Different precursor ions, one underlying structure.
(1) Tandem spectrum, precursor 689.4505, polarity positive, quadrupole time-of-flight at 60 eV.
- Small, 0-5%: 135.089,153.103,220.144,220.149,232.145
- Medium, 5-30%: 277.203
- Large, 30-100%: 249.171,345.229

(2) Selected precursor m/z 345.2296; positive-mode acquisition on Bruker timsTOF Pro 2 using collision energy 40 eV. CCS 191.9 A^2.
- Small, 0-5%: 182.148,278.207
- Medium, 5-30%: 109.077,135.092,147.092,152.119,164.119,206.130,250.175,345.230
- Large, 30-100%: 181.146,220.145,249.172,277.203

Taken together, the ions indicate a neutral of 344.2216 from 689.4505 as [2M+H]+, 344.2223 from 345.2296 as [M+H]+.
- What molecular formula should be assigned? C19H28N4O2
- Assigned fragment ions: from the [M+H]+ precursor, 277.203 C15H25N4O+, 249.172 C13H21N4O+, 220.145 C12H18N3O+, 181.146 C9H17N4+, 135.092 C8H11N2+
- Structure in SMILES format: Cn1cncc1C1CN(C(=O)CC2CCC2)CC1CNC(=O)C1CC1
